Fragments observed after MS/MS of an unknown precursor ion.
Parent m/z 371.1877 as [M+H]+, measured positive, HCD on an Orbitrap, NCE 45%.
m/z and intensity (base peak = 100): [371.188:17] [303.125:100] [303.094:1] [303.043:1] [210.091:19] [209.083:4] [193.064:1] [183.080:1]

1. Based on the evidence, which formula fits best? C23H22N4O
2. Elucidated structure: Nc1ncnc2c1c(-c1ccc(Oc3ccccc3)cc1)cn2C1CCCC1
